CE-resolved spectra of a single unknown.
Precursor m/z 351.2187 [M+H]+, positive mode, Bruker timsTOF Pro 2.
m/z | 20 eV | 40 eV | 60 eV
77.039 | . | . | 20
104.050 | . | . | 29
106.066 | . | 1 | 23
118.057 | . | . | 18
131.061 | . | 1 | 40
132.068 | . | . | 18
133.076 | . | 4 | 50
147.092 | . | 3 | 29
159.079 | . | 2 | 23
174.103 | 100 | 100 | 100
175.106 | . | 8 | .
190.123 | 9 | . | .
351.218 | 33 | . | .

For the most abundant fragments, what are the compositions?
174.103 C10H12N3+, 159.079 C11H11O+, 147.092 C9H11N2+, 133.076 C8H9N2+, 132.068 C8H8N2+, 131.061 C8H7N2+, 106.066 C7H8N+, 104.050 C7H6N+
State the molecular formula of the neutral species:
C21H26N4O
Proper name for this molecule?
4,6-dimethyl-2-[methyl({[(2S,3S)-4-methyl-3-phenylmorpholin-2-yl]methyl})amino]pyridine-3-carbonitrile
Assigned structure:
Cc1cc(C)c(C#N)c(N(C)CC2OCCN(C)C2c2ccccc2)n1
